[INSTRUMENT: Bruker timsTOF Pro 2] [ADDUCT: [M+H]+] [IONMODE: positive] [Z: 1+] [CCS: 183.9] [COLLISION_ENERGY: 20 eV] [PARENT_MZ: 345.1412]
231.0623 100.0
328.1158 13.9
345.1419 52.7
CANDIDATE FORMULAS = C19H18F2N2O2 (+0.8 ppm), C12H18F2N8S (-1.2 ppm), C17H23F2O3P (-4.0 ppm), C15H27Cl2FO3 (+5.2 ppm), C17H17F5N2 (+7.9 ppm); 71 CHNOPSFCl formulas within 10 ppm
FORMULA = C19H18F2N2O2
FRAGMENTS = 328.1158 C19H16F2NO2+; 231.0623 C14H9F2O+
SMILES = Cc1cc(F)ccc1-c1ccc(C(=O)N2CCC(C(N)=O)C2)cc1F
